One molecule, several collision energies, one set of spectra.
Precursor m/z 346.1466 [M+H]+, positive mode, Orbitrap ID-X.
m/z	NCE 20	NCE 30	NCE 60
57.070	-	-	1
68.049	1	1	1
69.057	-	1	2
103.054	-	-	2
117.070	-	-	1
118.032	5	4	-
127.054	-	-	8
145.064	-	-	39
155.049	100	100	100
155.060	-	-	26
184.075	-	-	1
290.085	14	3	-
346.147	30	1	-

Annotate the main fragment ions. 290.085 C15H16NO3S+; 155.049 C11H7O+. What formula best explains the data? C19H23NO3S. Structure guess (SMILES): CC(C)(C)S(=O)(=O)C1CCN(C(=O)c2ccc3ccccc3c2)C1.
